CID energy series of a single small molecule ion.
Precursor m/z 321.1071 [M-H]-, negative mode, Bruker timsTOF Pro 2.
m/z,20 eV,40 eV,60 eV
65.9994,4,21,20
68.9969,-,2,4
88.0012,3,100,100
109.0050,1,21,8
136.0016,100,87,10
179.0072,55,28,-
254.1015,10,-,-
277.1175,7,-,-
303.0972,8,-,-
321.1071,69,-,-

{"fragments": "179.0072 C5H2F3N2O2-; 136.0016 C4HF3NO-", "formula": "C13H17F3N2O4", "smiles": "CC(C)CC(CNC(=O)c1ncoc1C(F)(F)F)CC(=O)O"}
